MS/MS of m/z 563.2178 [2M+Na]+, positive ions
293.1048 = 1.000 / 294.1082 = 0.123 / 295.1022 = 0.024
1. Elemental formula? C11H18N4O2S
2. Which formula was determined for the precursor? C22H36N8NaO4S2+
3. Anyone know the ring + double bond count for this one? 5
4. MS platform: Bruker timsTOF Pro 2
5. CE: 20 eV
6. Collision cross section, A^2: 225.8
